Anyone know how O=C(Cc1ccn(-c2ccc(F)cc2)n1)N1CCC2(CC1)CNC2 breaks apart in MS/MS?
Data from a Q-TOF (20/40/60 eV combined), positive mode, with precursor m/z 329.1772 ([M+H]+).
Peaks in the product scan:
short (below 5%): [95.0301 [C6H4F+]]
medium (5-30%): [98.0971 [C6H12N+] 135.0491 148.0568 329.1781 [C18H22FN4O+]]
tall (above 30% of base peak): [127.1242 [C7H15N2+] 175.0678 [C10H8FN2+]]
